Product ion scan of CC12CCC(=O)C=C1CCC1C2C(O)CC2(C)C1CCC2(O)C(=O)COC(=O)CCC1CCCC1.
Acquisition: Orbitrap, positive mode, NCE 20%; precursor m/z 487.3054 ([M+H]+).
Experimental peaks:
487.3057 (I=80) "C29H43O6+"
345.2056 (I=55) "C21H29O4+"
327.1950 (I=100) "C21H27O3+"
309.1846 (I=90) "C21H25O2+"
299.1994 (I=11) "C20H27O2+"
291.1744 (I=17) "C21H23O+"
281.1905 (I=15) "C20H25O+"
267.1735 (I=18) "C19H23O+"
241.1581 (I=33) "C17H21O+"
239.1419 (I=12) "C17H19O+"
187.1116 (I=9) "C13H15O+"
183.1014 (I=17) "C10H15O3+"
125.0956 (I=36) "C8H13O+"
121.0646 (I=18) "C8H9O+"
119.0851 (I=10) "C9H11+"
107.0851 (I=72) "C8H11+"
101.0593 (I=12) "C5H9O2+"
97.0646 (I=9) "C6H9O+"
79.0536 (I=13) "C6H7+"
